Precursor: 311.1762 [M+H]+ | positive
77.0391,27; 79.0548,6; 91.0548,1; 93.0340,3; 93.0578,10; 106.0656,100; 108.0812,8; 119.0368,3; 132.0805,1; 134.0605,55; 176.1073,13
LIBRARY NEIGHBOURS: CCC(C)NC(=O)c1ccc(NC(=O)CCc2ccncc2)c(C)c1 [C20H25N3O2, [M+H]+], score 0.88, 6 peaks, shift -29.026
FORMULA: C19H22N2O2
FRAGMENTS: 176.1073 C11H14NO+, 134.0605 C8H8NO+, 106.0656 C7H8N+, 93.0578 C6H7N+, 77.0391 C6H5+
NAME: N,N'-dimethyl-N,N'-diphenylpentanediamide
SMILES: CN(C(=O)CCCC(=O)N(C)c1ccccc1)c1ccccc1
INSTRUMENT: Bruker timsTOF Pro 2
COLLISION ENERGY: 60 eV
CCS: 176.7
